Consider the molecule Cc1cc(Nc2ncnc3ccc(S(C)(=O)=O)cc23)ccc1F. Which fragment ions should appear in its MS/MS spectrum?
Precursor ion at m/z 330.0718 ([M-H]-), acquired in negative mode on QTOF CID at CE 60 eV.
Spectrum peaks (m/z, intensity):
266.074 = 3 / 250.078 = 93 = C15H9FN3- / 249.070 = 11 / 248.063 = 20 / 235.055 = 3 / 230.072 = 100 = C15H8N3- / 229.064 = 65 / 223.067 = 10 = C14H8FN2- / 143.049 = 2
CCS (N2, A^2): 178.6
